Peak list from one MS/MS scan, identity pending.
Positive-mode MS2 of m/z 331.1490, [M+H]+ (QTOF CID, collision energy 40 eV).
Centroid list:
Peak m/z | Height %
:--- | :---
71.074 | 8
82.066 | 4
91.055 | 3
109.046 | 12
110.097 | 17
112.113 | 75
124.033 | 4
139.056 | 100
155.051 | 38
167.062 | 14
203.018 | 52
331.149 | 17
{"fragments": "203.018 C8H8FO3S+, 139.056 C8H8FO+, 112.113 C7H14N+, 110.097 C7H12N+, 109.046 C7H6F+", "formula": "C15H23FN2O3S", "smiles": "COc1ccc(S(=O)(=O)NC2CCC(N(C)C)C2)c(C)c1F", "name": "N-[3-(dimethylamino)cyclopentyl]-3-fluoro-4-methoxy-2-methylbenzene-1-sulfonamide"}
